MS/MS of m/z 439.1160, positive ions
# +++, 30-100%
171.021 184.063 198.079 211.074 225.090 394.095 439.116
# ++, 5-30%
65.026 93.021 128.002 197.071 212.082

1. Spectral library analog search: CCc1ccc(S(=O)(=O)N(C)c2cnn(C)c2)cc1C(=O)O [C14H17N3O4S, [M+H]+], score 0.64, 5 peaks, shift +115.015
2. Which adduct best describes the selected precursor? [M+H]+
3. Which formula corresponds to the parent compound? C22H19ClN4O4
4. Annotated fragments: 394.095 C21H17ClN3O3+; 212.082 C12H10N3O+; 197.071 C12H9N2O+; 171.021 C8H8ClO2+; 128.002 C6H5ClO+
5. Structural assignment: COc1cc(CNc2cccc(-c3nc4ncccc4o3)c2)cc(Cl)c1OCC(N)=O
6. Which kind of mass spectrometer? Orbitrap ID-X, MSn scans merged into one pseudo-MS2
7. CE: merged NCE 20/40/45/60
